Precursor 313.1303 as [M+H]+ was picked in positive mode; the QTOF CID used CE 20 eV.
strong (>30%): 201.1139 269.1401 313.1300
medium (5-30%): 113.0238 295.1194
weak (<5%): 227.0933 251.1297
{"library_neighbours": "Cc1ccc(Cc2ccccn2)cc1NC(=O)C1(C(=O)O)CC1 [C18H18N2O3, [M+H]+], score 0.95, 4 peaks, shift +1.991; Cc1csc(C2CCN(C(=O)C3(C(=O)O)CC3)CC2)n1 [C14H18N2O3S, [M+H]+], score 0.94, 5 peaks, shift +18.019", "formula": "C16H16N4O3", "fragments": "295.1194 C16H15N4O2+; 269.1401 C15H17N4O+; 201.1139 C11H13N4+", "neutral_losses": "H2O (water) to 295.1194, CO2 (carbon dioxide) to 269.1401", "smiles": "c1ccc(NC(=O)C2(C(=O)O)CC2)cc1-c1nc(C2CC2)n[nH]1", "name": "1-{[3-(3-cyclopropyl-1H-1,2,4-triazol-5-yl)phenyl]carbamoyl}cyclopropane-1-carboxylic acid"}
